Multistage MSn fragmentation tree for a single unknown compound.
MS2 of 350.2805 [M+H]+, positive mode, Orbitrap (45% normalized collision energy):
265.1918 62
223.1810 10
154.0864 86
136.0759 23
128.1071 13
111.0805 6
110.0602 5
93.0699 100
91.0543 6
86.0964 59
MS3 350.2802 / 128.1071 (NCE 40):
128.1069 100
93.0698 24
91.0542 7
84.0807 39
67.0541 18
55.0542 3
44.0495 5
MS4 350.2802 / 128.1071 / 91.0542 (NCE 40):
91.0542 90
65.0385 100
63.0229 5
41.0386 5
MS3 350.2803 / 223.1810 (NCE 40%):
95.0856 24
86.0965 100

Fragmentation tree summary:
C20H36N3O2+, minus C13H22N2O gives C7H14NO+, minus H7NO gives C7H7+
C20H36N3O2+, minus C7H13NO gives C13H23N2O+
formula: C20H35N3O2
smiles: O=C(NCC1(N2CCCCC2)CCCCC1)N1C2CCC1CC(O)C2
